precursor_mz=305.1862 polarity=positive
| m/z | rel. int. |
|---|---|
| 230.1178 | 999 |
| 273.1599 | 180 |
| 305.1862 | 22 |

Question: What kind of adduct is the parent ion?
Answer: [M+H]+
Question: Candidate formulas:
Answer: C17H24N2O3 (+0.8 ppm), C10H24N8OS (-1.5 ppm), C14H25FN2O4 (-3.0 ppm), C11H25N6O2P (+4.2 ppm), C15H29O4P (-4.7 ppm); 7 CHNOPSFCl formulas within 5 ppm
Question: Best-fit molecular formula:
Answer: C17H24N2O3
Question: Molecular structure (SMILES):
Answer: COCCNC(=O)c1cccc(NC(=O)C2CCCCC2)c1
Question: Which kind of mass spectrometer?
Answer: Orbitrap ID-X
Question: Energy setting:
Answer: 30% (normalized)
